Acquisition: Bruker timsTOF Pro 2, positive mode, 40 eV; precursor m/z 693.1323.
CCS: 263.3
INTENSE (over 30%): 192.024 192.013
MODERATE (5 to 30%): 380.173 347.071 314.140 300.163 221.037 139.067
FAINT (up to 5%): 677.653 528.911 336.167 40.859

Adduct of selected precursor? [2M+H]+. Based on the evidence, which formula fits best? C16H14N2O5S.
